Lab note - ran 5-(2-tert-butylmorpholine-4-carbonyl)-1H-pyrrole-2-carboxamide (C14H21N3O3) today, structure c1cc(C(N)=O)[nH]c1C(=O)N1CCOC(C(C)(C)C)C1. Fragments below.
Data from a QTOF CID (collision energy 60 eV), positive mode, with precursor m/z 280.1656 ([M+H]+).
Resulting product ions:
64.0188=7%
74.0606=3%
92.0139=70%
119.0242=3%
120.0084=100%
Ion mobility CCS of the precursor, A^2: 170.4
